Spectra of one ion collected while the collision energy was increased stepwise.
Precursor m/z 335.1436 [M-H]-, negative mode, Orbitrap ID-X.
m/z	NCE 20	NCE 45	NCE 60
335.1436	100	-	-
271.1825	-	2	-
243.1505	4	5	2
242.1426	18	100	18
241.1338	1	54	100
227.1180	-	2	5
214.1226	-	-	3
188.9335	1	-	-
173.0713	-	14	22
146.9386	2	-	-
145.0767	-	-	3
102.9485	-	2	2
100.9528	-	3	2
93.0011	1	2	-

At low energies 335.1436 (C17H23N2O3S-) dominates the spectrum; 241.1338 (C15H17N2O-) does so at high energies.
Q: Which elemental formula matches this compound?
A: C17H24N2O3S
Q: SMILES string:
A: C1CCC(C(=O)Nc2ccc3c(c2)N(S(=O)(=O)CC)CCC3)C1
Q: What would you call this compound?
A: N-[1-(ethanesulfonyl)-1,2,3,4-tetrahydroquinolin-7-yl]cyclopentanecarboxamide
